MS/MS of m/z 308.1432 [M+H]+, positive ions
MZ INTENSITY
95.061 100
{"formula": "C15H21N3O2S", "fragments": "95.061 C5H7N2+", "smiles": "c1cc(S(=O)(=O)NC(C)c2ncc[nH]2)ccc1C(C)(C)C", "instrument": "Bruker timsTOF Pro 2", "collision_energy": "40 eV", "ccs": "179.8"}
